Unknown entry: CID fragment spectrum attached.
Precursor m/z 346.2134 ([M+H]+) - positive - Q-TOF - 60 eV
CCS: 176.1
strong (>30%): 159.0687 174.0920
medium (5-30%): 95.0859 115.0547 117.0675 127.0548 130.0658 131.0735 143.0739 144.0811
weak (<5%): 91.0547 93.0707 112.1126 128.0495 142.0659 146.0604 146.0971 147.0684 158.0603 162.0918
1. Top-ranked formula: C19H27N3O3
2. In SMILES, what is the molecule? COc1cccc2[nH]cc(CCNC(=O)NCC3CCCCC3O)c12
